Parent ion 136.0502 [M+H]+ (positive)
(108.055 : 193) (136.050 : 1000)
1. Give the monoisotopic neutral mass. 135.0433
2. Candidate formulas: C6H5N3O (-2.5 ppm)
3. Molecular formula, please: C6H5N3O
4. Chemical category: Azoles
5. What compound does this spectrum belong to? 3-(furan-2-yl)-1H-1,2,4-triazole
6. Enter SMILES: c1coc(-c2ncn[nH]2)c1
7. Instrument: Orbitrap ID-X
8. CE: NCE 20%
